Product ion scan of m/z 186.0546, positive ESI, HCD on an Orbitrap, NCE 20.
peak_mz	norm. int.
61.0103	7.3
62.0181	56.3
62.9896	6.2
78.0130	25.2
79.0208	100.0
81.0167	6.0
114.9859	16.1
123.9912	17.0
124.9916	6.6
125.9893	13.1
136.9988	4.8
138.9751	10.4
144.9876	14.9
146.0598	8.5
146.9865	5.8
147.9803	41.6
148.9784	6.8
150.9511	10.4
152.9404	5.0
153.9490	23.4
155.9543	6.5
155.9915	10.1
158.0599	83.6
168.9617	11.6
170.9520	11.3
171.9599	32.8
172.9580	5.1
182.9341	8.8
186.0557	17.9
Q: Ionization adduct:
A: [M+H-H2O]+
Q: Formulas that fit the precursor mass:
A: C9H11F2NS (-0.7 ppm), C11H9NO3 (-1.7 ppm), C6H10ClN5O (+2.5 ppm), C5H10N5O2P (+3.3 ppm), C6H9F4NO2 (+4.7 ppm)
Q: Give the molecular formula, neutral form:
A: C11H9NO3
